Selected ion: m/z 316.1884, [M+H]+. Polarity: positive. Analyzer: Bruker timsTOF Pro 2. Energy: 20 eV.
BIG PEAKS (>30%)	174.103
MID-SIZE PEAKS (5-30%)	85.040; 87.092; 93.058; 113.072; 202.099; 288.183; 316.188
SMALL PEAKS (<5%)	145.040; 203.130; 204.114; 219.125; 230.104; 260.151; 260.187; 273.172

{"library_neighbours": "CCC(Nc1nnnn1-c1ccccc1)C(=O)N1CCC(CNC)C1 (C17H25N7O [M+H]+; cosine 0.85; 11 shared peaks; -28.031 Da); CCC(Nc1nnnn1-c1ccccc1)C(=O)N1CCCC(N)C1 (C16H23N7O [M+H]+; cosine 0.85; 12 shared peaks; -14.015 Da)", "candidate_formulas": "C15H21N7O (+1.2 ppm), C14H25F4NO2 (-3.2 ppm), C12H25N7OS (-9.5 ppm); 21 CHNOPSFCl formulas within 10 ppm", "formula": "C15H21N7O", "fragments": "230.104 C11H12N5O+; 113.072 C5H9N2O+; 93.058 C6H7N+; 87.092 C4H11N2+; 85.040 C3H5N2O+", "groups": "amide, primary amine, benzene ring, pyrrolidine", "name": "1-[(3S)-3-aminopyrrolidin-1-yl]-2-[(1-phenyl-1H-1,2,3,4-tetrazol-5-yl)amino]butan-1-one", "smiles": "n1nc(NC(CC)C(=O)N2CCC(N)C2)n(-c2ccccc2)n1"}
